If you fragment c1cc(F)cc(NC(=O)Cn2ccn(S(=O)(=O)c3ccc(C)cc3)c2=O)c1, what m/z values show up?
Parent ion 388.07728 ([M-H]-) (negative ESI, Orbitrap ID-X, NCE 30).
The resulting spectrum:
STRONG: 155.01637
MEDIUM: 41.99801,96.03224,233.05968,249.05452,388.07654
WEAK: 95.02447,97.00377,188.06210,196.04288
